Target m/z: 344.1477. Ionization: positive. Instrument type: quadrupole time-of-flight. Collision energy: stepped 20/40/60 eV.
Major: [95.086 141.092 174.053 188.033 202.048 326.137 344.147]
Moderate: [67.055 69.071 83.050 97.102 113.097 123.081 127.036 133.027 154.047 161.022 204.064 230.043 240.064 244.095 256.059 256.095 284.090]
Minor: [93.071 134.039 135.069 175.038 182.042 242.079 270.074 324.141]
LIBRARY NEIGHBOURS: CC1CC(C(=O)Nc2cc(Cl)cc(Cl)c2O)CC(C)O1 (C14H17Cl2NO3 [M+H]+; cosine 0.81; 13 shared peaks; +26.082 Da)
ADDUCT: [M+H]+
FORMULA: C17H20F3NO3
GROUPS: amide; benzene ring; trifluoromethyl
SMILES: CC1CC(C(=O)N2CCOc3ccc(C(F)(F)F)cc32)CC(C)O1
